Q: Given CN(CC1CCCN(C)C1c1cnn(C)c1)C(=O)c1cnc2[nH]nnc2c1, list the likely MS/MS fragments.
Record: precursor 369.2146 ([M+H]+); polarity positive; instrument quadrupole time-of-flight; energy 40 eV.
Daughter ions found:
* (91.0291, 0.05)
* (94.0648, 0.07)
* (95.0605, 0.85)
* (96.0810, 0.08)
* (108.0810, 0.10)
* (110.0967, 0.20)
* (119.0243, 0.30)
* (120.0684, 0.05)
* (135.0922, 1.00)
* (147.0305, 0.34)
* (149.1078, 0.19)
* (161.1082, 0.15)
* (180.1502, 0.09)
* (192.1500, 0.29)
* (282.1713, 0.05)
Ion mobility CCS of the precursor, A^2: 194.2
